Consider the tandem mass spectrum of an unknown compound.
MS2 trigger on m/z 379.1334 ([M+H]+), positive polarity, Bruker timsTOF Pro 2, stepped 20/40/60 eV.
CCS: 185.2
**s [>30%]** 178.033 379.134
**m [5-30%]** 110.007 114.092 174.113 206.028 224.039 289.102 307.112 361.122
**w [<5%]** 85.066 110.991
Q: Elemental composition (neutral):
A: C18H22N2O5S
Q: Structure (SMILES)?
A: Cc1oc(-c2cccs2)nc1CC(=O)N(CCC(=O)O)CC1CCCO1
